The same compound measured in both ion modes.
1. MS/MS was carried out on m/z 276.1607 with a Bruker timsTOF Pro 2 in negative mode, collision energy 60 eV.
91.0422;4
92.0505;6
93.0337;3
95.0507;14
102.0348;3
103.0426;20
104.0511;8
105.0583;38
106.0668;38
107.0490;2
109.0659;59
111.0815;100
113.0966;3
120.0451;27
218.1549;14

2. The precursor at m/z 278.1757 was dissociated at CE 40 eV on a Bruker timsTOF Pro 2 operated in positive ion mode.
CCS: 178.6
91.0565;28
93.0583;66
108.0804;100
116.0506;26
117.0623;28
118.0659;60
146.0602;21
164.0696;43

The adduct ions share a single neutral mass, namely 277.1680 from 276.1607 as [M-H]-; 277.1684 from 278.1757 as [M+H]+.
Formula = C16H23NO3
Fragments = from the [M+H]+ precursor, 164.0696 C9H10NO2+, 118.0659 C8H8N+, 116.0506 C8H6N+, 108.0804 C7H10N+, 93.0583 C6H7N+
Smiles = CC1CCCC(OCc2cccc(NC(=O)CO)c2)C1
